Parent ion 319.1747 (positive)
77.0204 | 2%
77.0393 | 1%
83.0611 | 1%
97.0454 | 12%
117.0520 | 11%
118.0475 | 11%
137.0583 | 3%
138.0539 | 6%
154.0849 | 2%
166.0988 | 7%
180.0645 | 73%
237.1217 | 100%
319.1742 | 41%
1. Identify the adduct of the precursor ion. [M+H]+
2. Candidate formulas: C16H25ClF2N2 (0.0 ppm), C14H21F3N4O (+2.1 ppm), C19H26O2S (+6.5 ppm), C16H24F2O4 (+9.9 ppm); 27 CHNOPSFCl formulas within 10 ppm
3. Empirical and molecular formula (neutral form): C14H21F3N4O
4. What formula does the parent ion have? C14H22F3N4O+
5. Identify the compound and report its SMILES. Cc1nccn1CCCNC(=O)N1CCC(C(F)(F)F)CC1
6. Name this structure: N-[3-(2-methyl-1H-imidazol-1-yl)propyl]-4-(trifluoromethyl)piperidine-1-carboxamide
7. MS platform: Bruker timsTOF Pro 2
8. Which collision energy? 20/40/60 eV combined
9. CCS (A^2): 172.7
